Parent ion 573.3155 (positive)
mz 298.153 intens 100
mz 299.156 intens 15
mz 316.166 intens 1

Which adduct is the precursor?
[2M+Na]+
Candidate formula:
C15H21N3O2
How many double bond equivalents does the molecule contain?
7
Instrument:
Bruker timsTOF Pro 2
Energy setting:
20 eV
CCS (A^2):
241.0
